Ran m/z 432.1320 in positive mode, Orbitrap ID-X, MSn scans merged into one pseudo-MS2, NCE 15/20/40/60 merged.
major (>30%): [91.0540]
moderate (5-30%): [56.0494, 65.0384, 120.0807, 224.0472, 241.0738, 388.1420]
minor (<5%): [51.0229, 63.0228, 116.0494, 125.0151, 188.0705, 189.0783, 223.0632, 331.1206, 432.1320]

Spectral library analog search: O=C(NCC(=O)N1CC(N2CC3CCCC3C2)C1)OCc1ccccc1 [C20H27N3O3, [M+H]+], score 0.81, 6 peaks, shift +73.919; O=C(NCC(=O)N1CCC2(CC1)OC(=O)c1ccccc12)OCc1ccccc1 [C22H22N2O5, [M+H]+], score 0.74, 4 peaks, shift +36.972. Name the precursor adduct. [M+H]+. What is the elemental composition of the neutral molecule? C21H22ClN3O5. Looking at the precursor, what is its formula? C21H23ClN3O5+. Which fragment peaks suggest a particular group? 91.0540 = benzyl/tropylium. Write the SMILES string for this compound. O=C(CNC(=O)OCc1ccccc1)NCCN1Cc2cc(Cl)ccc2OCC1=O.
